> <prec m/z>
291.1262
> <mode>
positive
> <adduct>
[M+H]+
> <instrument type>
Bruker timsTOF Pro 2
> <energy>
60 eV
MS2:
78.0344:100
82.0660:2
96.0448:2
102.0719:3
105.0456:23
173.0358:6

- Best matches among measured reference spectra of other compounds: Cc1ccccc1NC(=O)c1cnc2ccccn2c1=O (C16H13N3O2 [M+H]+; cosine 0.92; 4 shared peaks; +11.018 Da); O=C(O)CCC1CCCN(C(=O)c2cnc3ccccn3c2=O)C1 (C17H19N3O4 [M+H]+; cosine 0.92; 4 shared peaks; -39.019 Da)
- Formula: C14H15FN4O2
- Can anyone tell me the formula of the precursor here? C14H16FN4O2+
- Which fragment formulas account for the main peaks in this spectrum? 173.0358 C9H5N2O2+, 78.0344 C5H4N+
- What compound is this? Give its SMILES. O=C(NCC1CC(F)CN1)c1cnc2ccccn2c1=O
